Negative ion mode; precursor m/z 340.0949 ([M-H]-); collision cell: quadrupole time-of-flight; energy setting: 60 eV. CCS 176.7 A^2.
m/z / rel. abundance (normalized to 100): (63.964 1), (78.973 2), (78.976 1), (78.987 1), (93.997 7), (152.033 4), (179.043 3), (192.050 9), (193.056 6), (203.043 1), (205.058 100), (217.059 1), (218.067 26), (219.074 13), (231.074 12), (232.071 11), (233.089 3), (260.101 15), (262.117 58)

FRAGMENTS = 262.117 C14H14F2N3-; 260.101 C14H12F2N3-; 232.071 C12H8F2N3-; 231.074 C13H9F2N2-; 219.074 C12H9F2N2-; 205.058 C11H7F2N2-; 179.043 C9H5F2N2-; 93.997 CH4NO2S-
FORMULA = C15H17F2N3O2S
SMILES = CS(=O)(=O)N1CCC(c2ncc(-c3ccc(F)c(F)c3)[nH]2)CC1
